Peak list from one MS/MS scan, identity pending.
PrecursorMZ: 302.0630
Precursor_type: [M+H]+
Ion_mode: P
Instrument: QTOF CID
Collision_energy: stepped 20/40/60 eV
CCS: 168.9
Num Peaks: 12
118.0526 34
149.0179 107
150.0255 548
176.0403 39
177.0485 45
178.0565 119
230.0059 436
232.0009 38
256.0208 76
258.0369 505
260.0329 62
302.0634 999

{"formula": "C11H15N3O3S2", "smiles": "CCn1c(SCCO)nc2cc(S(N)(=O)=O)ccc21"}
